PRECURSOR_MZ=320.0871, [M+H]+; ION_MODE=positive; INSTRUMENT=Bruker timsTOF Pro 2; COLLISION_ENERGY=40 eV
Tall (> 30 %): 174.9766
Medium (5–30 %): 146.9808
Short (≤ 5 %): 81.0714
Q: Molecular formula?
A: C14H16ClF2NO3
Q: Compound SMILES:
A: O=C(c1cc(F)c(Cl)cc1F)N1CC(CO)C(CCO)C1
